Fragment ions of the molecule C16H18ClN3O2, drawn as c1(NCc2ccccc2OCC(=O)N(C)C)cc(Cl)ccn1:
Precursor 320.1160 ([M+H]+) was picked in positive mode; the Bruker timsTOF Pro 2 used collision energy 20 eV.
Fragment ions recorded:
86.0610,4%
121.0655,16%
164.1076,28%
192.1028,100%
320.1170,28%
